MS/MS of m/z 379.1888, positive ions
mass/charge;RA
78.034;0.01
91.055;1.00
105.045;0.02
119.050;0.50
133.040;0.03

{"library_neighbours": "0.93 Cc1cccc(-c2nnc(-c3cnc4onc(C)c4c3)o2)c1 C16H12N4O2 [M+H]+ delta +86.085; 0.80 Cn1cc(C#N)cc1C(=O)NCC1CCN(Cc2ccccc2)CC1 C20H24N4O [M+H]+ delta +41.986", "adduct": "[M+H]+", "formula": "C20H22N6O2", "smiles": "Cc1cccc(C(=O)N2CCCN(C(=O)c3cnc4c(c3)nnn4C)CC2)c1", "instrument": "Bruker timsTOF Pro 2", "collision_energy": "60 eV", "ccs": "193.2"}
